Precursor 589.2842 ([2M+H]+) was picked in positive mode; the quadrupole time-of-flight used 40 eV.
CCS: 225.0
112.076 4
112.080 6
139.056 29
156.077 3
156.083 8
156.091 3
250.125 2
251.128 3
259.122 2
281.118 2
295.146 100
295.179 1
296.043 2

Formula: C15H19FN2O3
Fragments: 112.076 C6H10NO+
Rdbe: 7
Smiles: COc1cc(F)cc(CNC(=O)C2CC(C)CC(=O)N2)c1
Name: (2S,4S)-N-[(3-fluoro-5-methoxyphenyl)methyl]-4-methyl-6-oxopiperidine-2-carboxamide
